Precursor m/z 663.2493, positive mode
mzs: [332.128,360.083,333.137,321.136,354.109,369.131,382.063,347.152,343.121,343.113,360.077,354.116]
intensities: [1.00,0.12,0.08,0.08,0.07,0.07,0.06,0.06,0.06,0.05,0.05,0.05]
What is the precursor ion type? [2M+H]+
Composition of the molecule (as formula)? C18H18FNO4
Instrument: Bruker timsTOF Pro 2
Collision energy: 20 eV
Collision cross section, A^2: 245.8
